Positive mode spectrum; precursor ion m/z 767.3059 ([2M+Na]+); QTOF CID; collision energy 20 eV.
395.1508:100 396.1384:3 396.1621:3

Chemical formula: C19H21FN4O3
